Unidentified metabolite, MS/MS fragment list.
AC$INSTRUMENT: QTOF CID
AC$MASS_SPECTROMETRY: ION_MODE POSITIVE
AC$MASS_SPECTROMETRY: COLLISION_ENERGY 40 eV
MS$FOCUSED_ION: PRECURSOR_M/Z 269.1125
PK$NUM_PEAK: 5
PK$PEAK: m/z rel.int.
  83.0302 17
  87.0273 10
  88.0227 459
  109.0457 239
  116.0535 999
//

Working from [M+H]+: M = 269.1125 - 1.0073 = 268.1052 Da.
Within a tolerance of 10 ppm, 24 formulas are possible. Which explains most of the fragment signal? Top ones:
C10H18F2N2O2S -1.8 ppm, 100%
C13H17FN2OS +2.5 ppm, 100%
C13H20N2S2 -5.8 ppm, 85%
C6H14F2N8S +8.2 ppm, 100%
Explained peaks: C13H17FN2OS ties C6H14F2N8S. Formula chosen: C13H17FN2OS (+2.5 ppm, RDBE 6).
Can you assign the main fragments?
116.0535 C5H10NS+, loss of C8H8FNO
109.0457 C7H6F+, loss of C6H12N2OS; fluorobenzyl
88.0227 C3H6NS+, loss of C10H12FNO
Fragment-to-structure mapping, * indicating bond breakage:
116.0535 *CN1CCSCC1
109.0457 *Cc1ccc(F)cc1
The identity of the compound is O=C(CN1CCSCC1)NCc1ccc(F)cc1, formula C13H17FN2OS.
